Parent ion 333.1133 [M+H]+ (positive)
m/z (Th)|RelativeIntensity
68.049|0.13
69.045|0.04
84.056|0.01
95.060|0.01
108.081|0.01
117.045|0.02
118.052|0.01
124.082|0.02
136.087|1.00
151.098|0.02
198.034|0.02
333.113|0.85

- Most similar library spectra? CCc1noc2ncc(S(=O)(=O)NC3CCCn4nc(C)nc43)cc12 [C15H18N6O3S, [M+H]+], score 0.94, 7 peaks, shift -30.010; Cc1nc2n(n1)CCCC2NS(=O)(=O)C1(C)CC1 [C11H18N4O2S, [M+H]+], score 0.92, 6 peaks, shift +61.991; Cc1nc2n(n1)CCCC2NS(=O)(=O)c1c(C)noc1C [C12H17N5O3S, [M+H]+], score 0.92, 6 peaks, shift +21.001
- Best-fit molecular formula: C14H16N6O2S
- Detected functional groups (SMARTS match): nitrile, sulfonamide, pyridine
- Structure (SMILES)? Cc1nc2n(n1)CCCC2NS(=O)(=O)c1cnc(C)c(C#N)c1
- Compound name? 5-cyano-6-methyl-N-{2-methyl-5H,6H,7H,8H-[1,2,4]triazolo[1,5-a]pyridin-8-yl}pyridine-3-sulfonamide
- MS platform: Bruker timsTOF Pro 2
- Collision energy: 20/40/60 eV combined
- CCS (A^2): 180.6
